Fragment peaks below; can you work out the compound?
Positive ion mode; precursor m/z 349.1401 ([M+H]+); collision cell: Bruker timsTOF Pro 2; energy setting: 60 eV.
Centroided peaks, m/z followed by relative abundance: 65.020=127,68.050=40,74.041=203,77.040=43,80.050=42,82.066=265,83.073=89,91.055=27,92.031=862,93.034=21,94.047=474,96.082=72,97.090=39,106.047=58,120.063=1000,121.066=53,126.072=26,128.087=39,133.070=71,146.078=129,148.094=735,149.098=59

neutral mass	348.1319
precursor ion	C15H23F2N2O3S+
fragments	148.094 C7H12F2N+; 120.063 C5H8F2N+; 94.047 C3H6F2N+; 92.031 C3H4F2N+; 82.066 C5H8N+
formula	C15H22F2N2O3S
rdbe	5
groups	tertiary amine, sulfonamide, benzene ring, piperidine
smiles	CCOc1cccc(S(=O)(=O)NC2CCN(CC(F)F)CC2)c1
